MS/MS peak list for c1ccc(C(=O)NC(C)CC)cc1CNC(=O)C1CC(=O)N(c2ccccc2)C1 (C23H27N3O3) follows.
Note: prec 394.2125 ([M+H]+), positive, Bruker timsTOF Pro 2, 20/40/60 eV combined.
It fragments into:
+++ (>30%)	106.065 / 222.092 / 394.213
++ (5-30%)	91.054 / 119.049 / 160.076 / 190.123 / 194.097 / 204.081 / 289.155 / 320.140 / 321.125 / 338.150
+ (<5%)	77.039 / 134.060 / 193.089
Ion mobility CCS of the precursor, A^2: 191.9
